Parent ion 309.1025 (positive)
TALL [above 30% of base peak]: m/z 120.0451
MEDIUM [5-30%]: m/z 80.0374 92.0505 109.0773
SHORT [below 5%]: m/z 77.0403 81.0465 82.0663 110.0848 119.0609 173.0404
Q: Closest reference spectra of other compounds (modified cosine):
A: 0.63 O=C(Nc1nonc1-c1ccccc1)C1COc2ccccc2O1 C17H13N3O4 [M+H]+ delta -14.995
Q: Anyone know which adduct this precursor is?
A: [M+H]+
Q: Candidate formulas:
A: C13H16N4O3S (+3.0 ppm), C11H13FN8S (-5.1 ppm), C14H9FN8 (+5.9 ppm); 55 CHNOPSFCl formulas within 10 ppm
Q: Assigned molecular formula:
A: C13H16N4O3S
Q: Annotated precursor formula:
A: C13H17N4O3S+
Q: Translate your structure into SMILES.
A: CCn1cc(S(=O)(=O)Nc2ccc(C(N)=O)cc2)nc1C
Q: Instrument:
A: Bruker timsTOF Pro 2
Q: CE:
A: 60 eV
Q: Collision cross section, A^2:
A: 239.7
